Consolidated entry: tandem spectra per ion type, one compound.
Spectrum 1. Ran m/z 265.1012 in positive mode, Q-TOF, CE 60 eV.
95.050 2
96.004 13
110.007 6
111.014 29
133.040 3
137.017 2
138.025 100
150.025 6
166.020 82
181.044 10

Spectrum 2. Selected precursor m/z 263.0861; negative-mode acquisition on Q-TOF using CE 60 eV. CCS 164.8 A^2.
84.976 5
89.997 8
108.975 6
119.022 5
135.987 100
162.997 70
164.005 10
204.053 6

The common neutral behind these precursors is 264.0939 from 265.1012 as [M+H]+; 264.0934 from 263.0861 as [M-H]-.
Question: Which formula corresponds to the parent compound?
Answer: C13H16N2O2S
Question: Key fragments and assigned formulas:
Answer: from the [M+H]+ precursor, 181.044 C8H9N2OS+; 166.020 C7H6N2OS+; 150.025 C7H6N2S+; 138.025 C6H6N2S+
Question: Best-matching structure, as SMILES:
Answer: COc1ccc2nc(NC(=O)CC(C)C)sc2c1
